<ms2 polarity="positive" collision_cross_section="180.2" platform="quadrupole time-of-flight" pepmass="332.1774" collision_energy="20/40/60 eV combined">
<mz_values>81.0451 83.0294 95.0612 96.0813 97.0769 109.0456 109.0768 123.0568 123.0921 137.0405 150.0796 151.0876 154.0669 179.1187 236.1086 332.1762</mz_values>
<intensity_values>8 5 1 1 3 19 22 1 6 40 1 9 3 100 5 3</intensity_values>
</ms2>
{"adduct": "[M+H]+", "formula": "C18H22FN3O2", "fragments": "236.1086 C13H15FNO2+, 137.0405 C8H6FO+, 123.0921 C7H11N2+, 109.0456 C7H6F+, 81.0451 C4H5N2+", "smiles": "CCn1cc(C2OCCCC2NC(=O)c2cccc(C)c2F)cn1"}
